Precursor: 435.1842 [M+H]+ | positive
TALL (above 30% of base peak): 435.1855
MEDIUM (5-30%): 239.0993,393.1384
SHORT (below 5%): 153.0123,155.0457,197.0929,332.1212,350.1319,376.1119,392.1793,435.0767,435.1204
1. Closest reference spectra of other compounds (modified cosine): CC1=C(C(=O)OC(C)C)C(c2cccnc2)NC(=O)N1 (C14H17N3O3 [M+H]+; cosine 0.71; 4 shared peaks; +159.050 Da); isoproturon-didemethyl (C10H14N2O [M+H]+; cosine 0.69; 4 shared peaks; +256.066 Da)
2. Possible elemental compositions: C16H30N6O4S2 (-0.2 ppm), C24H23FN4O3 (+3.5 ppm), C21H28Cl2N6 (+3.9 ppm), C21H27FN4O3S (-4.3 ppm), C14H21F3N10O3 (+4.4 ppm); 97 CHNOPSFCl formulas within 5 ppm
3. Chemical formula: C24H23FN4O3
4. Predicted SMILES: c1cc(F)ccc1-c1nn(-c2ccccc2)cc1C1NC(=O)NC(C)=C1C(=O)OC(C)C
5. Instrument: Orbitrap ID-X
6. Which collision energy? 20% (normalized)
